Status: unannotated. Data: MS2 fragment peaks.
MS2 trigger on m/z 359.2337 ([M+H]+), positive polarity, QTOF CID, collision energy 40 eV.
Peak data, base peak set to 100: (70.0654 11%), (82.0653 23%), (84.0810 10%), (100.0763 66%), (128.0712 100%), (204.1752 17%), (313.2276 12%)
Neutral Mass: 358.2256
Precursor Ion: C21H31N2O3+
Fragments: 313.2276 C20H29N2O+; 204.1752 C14H22N+; 128.0712 C6H10NO2+; 100.0763 C5H10NO+; 84.0810 C5H10N+; 82.0653 C5H8N+; 70.0654 C4H8N+
Neutral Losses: CH2O2 (formic acid (or H2O + CO)) to 313.2276
Diagnostic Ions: 84.0810 = tetrahydropyridinium (piperidine type); 70.0654 = pyrrolinium (proline/pyrrolidine immonium)
Formula: C21H30N2O3
Rdbe: 8
Groups: carboxylic acid, amide, tertiary amine, benzene ring, piperidine, pyrrolidine
Smiles: Cc1ccc(CCC2CCN(C(=O)CN3CCCC3C(=O)O)CC2)cc1
